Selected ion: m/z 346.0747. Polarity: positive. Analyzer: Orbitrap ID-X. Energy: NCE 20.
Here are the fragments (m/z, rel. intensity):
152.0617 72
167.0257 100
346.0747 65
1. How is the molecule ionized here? [M+H]+
2. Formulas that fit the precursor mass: C17H13ClFN3O2 (-1.8 ppm), C18H11N5OS (-2.9 ppm), C12H10F3N5O4 (-3.1 ppm), C10H13ClFN9S (-3.8 ppm), C18H16FNOS2 (+4.9 ppm); 46 CHNOPSFCl formulas within 5 ppm
3. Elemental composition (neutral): C17H13ClFN3O2
4. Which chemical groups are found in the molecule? amide; benzene ring; pyrazole; aryl fluoride; aryl chloride
5. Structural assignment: O=C(Nc1n[nH]c2ccc(F)cc12)C1CCOc2ccc(Cl)cc21
